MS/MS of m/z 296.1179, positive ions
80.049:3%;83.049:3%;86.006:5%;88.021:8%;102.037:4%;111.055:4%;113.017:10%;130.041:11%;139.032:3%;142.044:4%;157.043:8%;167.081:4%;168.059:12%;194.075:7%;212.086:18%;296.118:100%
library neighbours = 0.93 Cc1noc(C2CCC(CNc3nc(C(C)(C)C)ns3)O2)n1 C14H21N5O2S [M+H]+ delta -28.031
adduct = [M+H]+
neutral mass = 295.1103
candidate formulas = C12H14F5N3 (-0.6 ppm), C12H17N5O2S (+1.1 ppm), C9H18FN5O3S (-2.8 ppm), C10H16F3N5S (+9.4 ppm); 28 CHNOPSFCl formulas within 10 ppm
formula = C12H17N5O2S
smiles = CCc1nsc(NCC2CCC(c3nc(C)no3)O2)n1
instrument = Bruker timsTOF Pro 2
collision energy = stepped 20/40/60 eV
ccs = 162.6
